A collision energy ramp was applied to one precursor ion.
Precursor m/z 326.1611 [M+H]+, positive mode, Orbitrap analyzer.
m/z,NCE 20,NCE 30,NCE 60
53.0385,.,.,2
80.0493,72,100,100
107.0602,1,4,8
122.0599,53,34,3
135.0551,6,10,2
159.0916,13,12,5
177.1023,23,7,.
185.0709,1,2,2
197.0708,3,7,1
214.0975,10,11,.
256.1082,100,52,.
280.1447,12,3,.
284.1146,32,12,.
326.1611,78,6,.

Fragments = 284.1146 C14H14N5O2+; 135.0551 C7H7N2O+; 122.0599 C7H8NO+; 80.0493 C5H6N+
Formula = C17H19N5O2
Smiles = CC(C)n1nnc2ccc(NC(=O)CCn3cccc3)cc2c1=O
